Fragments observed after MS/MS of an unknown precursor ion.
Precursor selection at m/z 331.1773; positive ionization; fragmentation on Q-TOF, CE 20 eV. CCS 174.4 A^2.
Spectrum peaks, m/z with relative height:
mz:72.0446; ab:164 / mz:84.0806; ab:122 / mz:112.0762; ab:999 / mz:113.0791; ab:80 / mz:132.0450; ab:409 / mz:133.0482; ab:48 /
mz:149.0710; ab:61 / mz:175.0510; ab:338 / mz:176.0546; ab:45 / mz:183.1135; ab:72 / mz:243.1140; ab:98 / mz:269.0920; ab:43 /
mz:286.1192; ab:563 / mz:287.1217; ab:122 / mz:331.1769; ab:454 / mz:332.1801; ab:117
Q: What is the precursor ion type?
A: [M+H]+
Q: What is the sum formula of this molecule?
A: C17H22N4O3
Q: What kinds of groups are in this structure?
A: urea, benzene ring, piperidine
Q: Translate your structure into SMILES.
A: CN(C)C(=O)N1CCC(c2nc(COc3ccccc3)no2)CC1
Q: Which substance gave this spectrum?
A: N,N-dimethyl-4-[3-(phenoxymethyl)-1,2,4-oxadiazol-5-yl]piperidine-1-carboxamide
